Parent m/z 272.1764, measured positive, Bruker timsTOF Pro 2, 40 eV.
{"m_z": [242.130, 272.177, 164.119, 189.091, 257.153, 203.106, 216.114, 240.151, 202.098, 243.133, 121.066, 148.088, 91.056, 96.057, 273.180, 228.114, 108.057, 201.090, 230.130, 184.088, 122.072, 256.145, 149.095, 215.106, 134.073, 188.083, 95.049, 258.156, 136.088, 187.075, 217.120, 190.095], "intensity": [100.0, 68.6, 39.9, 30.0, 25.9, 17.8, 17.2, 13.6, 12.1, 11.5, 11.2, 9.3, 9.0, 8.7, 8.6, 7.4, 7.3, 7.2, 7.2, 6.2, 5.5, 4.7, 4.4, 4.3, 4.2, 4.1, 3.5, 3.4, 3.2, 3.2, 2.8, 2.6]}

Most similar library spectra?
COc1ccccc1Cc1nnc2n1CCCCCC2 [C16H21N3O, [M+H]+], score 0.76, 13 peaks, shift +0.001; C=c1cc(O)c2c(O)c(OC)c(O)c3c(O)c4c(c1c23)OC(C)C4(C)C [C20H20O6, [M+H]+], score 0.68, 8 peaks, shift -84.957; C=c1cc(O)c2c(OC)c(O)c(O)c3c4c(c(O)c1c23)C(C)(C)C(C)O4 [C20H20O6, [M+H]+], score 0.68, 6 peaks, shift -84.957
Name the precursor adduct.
[M+H]+
State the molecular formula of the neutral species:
C16H21N3O
What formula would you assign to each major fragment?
242.130 C14H16N3O+; 189.091 C10H11N3O+; 164.119 C9H14N3+
Fingerprint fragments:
91.056 = benzyl/tropylium
Notes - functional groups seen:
methoxy; benzene ring
Elucidated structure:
C(c1ccccc1OC)c1nnc2n1CC(C)(C)CC2
